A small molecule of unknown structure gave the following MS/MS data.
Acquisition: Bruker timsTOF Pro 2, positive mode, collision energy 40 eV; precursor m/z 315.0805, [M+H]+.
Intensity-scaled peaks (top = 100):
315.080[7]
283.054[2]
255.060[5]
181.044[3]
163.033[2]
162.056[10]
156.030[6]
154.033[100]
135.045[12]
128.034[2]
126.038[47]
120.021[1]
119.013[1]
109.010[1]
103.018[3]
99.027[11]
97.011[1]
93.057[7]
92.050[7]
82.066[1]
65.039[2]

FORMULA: C16H14N2O3S
SMILES: COC(=O)c1cccc(Oc2ncnc3sc(C)c(C)c23)c1
